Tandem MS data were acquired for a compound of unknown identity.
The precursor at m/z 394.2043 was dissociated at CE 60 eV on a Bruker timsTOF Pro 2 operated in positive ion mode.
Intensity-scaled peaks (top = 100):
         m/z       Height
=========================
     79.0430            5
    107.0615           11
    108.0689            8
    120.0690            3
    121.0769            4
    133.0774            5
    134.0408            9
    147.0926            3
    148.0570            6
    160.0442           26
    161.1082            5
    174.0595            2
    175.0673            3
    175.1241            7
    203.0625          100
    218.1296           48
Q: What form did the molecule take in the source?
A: [M+H]+
Q: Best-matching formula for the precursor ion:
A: C22H25FN5O+
Q: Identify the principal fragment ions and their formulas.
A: 218.1296 C12H16N3O+, 203.0625 C11H8FN2O+, 175.0673 C10H8FN2+, 160.0442 C9H5FN2+
Q: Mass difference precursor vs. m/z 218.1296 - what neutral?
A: C10H9FN2
Q: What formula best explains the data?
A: C22H24FN5O
Q: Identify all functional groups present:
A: amide; aniline nitrogen; benzene ring; pyridine; piperidine; pyrazole; aryl fluoride
Q: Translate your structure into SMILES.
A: Cc1cc(C(=O)NCC2CCN(c3ccncc3)CC2)nn1-c1ccc(F)cc1
